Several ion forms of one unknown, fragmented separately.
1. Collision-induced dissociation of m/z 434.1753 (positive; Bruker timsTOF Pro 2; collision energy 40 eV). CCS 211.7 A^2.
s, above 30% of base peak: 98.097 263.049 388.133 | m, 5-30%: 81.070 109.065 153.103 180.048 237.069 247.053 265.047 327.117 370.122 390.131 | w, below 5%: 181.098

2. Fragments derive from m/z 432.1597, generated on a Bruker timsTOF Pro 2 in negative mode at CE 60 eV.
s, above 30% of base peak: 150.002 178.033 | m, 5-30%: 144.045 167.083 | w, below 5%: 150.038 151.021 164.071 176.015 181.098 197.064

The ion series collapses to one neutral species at 433.1680 from 434.1753 as [M+H]+, 433.1670 from 432.1597 as [M-H]-.
1. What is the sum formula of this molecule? C21H27N3O5S
2. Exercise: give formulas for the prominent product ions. from the [M-H]- precursor, 178.033 C9H8NOS-; 167.083 C8H11N2O2-; 151.021 C8H7OS-; 150.038 C8H8NS-; 150.002 C7H4NOS-
3. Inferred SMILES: CCOC(=O)c1c(NC(=O)CN2C(=O)NC3(CCCCC3)C2=O)sc2c1CCCC2
